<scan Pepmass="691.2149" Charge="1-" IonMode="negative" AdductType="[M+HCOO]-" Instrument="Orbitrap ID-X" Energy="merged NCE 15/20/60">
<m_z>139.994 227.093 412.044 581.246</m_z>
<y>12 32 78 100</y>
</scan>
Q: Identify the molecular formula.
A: C30H39ClN6O4S2
Q: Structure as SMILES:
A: CNc1nccc(CN(C2CCC(N)CC2)S(=O)(=O)c2ccc(S(=O)(=O)N(Cc3ccc(Cl)cc3)C3CCCC3)cc2)n1
Q: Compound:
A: Deltasonamide 2
